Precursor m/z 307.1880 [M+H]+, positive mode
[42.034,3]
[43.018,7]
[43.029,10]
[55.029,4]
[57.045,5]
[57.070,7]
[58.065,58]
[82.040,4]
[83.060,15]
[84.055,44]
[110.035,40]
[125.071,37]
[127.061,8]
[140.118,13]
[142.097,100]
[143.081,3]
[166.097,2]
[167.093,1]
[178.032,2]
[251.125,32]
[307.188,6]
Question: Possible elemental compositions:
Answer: C14H22N6O2 (+1.0 ppm), C14H30N2OS2 (+2.5 ppm), C11H23FN6O3 (-2.8 ppm), C19H24F2O (+3.9 ppm), C12H27N4O3P (-4.4 ppm); 9 CHNOPSFCl formulas within 5 ppm
Question: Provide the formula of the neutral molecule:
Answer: C14H22N6O2
Question: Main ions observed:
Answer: 142.097 C6H12N3O+, 125.071 C6H9N2O+, 110.035 C4H4N3O+, 84.055 C3H6N3+, 58.065 C3H8N+
Question: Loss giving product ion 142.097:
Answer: C8H11N3O
Question: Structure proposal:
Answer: Cc1nc(C(C)(C)NC(=O)Nc2cnn(C(C)(C)C)c2)no1
Question: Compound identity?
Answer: 1-(1-tert-butyl-1H-pyrazol-4-yl)-3-[2-(5-methyl-1,2,4-oxadiazol-3-yl)propan-2-yl]urea
Question: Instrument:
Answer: Orbitrap ID-X
Question: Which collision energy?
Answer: NCE 20/30/60 merged
